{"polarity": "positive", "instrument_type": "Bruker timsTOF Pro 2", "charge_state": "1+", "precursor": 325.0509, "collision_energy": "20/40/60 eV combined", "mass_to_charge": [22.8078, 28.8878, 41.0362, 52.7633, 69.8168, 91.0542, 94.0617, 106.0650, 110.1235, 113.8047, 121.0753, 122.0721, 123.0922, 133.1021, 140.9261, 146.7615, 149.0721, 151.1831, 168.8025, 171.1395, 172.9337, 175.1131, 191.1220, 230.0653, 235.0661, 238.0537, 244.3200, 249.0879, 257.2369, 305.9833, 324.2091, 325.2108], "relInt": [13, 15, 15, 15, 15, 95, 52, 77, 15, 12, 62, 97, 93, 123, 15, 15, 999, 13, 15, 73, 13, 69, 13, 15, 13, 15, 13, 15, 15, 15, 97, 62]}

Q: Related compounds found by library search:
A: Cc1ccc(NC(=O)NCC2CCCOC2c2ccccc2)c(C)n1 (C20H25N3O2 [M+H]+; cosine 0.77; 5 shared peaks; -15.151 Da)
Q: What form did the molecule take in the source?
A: [M+H]+
Q: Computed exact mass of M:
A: 324.0432
Q: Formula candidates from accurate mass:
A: C15H14Cl2N2O2 (+1.2 ppm), C14H8N6O2S (+2.1 ppm), C12H14ClFO7 (+7.5 ppm); 113 CHNOPSFCl formulas within 10 ppm
Q: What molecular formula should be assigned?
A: C15H14Cl2N2O2
Q: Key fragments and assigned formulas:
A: 123.0922 C7H11N2+; 121.0753 C7H9N2+; 106.0650 C7H8N+
Q: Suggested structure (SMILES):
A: N(CC#C)C(=O)C1CCCN1C(=O)c1cc(Cl)ccc1Cl
